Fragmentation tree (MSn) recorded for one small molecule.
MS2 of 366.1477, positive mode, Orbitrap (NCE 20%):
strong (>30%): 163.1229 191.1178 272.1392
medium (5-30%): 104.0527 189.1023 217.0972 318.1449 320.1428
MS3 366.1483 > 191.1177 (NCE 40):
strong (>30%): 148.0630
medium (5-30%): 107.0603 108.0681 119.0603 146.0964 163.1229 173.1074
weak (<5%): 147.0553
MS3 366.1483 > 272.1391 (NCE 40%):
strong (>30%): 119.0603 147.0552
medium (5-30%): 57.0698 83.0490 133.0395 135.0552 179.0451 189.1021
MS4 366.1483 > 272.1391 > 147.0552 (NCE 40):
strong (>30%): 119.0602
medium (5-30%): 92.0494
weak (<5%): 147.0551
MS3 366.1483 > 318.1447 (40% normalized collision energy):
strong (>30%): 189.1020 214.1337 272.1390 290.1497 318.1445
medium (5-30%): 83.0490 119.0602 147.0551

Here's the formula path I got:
C17H24N3O4S+ -(C6H9NO3S)-> C11H15N2O+
C17H24N3O4S+ -(C2H6O2S)-> C15H18N3O2+ -(C7H11NO)-> C8H7N2O+
C17H24N3O4S+ -(CH4S)-> C16H20N3O4+
What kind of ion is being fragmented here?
[M+H]+
Which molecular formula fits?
C17H23N3O4S
Deduced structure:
CSCCC(NC(=O)N1c2ccccc2NC(=O)C1C(C)C)C(=O)O
